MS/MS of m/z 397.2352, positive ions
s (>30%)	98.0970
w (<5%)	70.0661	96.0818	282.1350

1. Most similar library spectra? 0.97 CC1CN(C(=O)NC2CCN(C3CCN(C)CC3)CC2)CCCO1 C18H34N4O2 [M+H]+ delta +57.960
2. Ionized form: [M+H]+
3. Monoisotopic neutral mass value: 396.2274
4. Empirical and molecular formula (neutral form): C21H28N6O2
5. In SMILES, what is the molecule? CN1CCC(Nc2ccccc2NC(=O)c2ccnc(N3CCOCC3)n2)CC1
6. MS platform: Bruker timsTOF Pro 2
7. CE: 40 eV
8. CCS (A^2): 201.3
